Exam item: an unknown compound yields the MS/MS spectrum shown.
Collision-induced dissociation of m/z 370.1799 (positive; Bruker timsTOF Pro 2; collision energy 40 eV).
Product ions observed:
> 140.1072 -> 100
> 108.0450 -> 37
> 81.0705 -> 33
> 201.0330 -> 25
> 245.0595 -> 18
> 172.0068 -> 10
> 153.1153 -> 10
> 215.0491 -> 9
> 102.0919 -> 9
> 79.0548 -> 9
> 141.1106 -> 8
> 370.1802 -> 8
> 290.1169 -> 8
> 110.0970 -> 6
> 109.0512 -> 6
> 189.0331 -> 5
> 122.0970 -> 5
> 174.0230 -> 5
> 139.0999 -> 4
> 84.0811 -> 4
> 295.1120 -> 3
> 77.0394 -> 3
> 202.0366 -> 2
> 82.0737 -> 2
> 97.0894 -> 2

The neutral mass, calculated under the [M+H]+ assumption, is 370.1799 - 1.0073 = 369.1726 Da.
formula_candidates=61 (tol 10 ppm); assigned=C17H27N3O4S; error=+1.1 ppm; rdbe=6
Product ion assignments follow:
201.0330 C7H9N2O3S+, loss of C10H19NO
172.0068 C6H6NO3S+, loss of C11H22N2O
153.1153 C9H15NO+, loss of C8H13N2O3S
140.1072 C8H14NO+, loss of C9H14N2O3S
108.0450 C6H6NO+, loss of C11H22N2O3S
102.0919 C5H12NO+, loss of C12H16N2O3S
81.0705 C6H9+, loss of C11H19N3O4S
Candidate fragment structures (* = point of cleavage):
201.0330 *CN(*)S(=O)(=O)c1cncc(OC)c1
172.0068 *S(=O)(=O)c1cncc(OC)c1
153.1153 *CC1COC2(CCCC2)CN1*
140.1072 *C1COC2(CCCC2)CN1*
The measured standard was ({9-[(5-methoxypyridin-3-yl)sulfonyl]-6-oxa-9-azaspiro[4.5]decan-8-yl}methyl)dimethylamine (C17H27N3O4S), SMILES COc1cncc(S(=O)(=O)N2CC3(CCCC3)OCC2CN(C)C)c1.
